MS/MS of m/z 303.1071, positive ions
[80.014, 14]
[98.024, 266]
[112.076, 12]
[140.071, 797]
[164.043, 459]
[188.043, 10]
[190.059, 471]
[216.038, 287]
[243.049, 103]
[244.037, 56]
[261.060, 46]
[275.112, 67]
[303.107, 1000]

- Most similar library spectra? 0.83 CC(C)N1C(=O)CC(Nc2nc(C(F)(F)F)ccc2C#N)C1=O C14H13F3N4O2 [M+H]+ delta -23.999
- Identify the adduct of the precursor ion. [M+H]+
- Formula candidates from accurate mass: C13H18O8 (-1.1 ppm), C12H13F3N4O2 (+2.5 ppm), C10H19FO9 (-4.9 ppm), C8H20FN4O3PS (+6.8 ppm); 48 CHNOPSFCl formulas within 10 ppm
- Which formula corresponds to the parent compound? C12H13F3N4O2
- Annotate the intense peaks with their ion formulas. 275.112 C11H14F3N4O+, 261.060 C9H8F3N4O2+, 243.049 C9H6F3N4O+, 216.038 C8H5F3N3O+, 190.059 C7H7F3N3+, 164.043 C5H5F3N3+, 140.071 C7H10NO2+, 98.024 C4H4NO2+
- Assigned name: 1-(propan-2-yl)-3-{[6-(trifluoromethyl)pyridazin-3-yl]amino}pyrrolidine-2,5-dione
- Please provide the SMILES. C(F)(F)(F)c1ccc(NC2CC(=O)N(C(C)C)C2=O)nn1
- Instrument: Bruker timsTOF Pro 2
- CE: 20 eV
- CCS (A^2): 167.6
